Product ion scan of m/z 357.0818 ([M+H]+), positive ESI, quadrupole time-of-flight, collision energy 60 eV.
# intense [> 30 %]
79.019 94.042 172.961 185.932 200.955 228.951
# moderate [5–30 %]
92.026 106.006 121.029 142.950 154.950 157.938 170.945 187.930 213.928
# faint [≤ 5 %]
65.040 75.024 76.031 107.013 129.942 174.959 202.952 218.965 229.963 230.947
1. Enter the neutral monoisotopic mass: 356.0736
2. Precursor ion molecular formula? C15H22BrN2O3+
3. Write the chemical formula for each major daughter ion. 228.951 C8H6BrO3+; 200.955 C7H6BrO2+; 172.961 C6H6BrO+; 94.042 C6H6O+; 79.019 C5H3O+
4. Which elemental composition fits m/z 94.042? C6H6O+
5. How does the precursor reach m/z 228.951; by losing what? C7H16N2
6. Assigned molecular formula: C15H21BrN2O3
7. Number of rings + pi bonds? 6
8. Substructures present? amide; methoxy; primary amine; benzene ring; piperidine; aryl bromide
9. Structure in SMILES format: O=C(c1cc(Br)c(OCC)c(OC)c1)N1CCC(N)CC1
10. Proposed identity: 1-(3-bromo-4-ethoxy-5-methoxybenzoyl)piperidin-4-amine
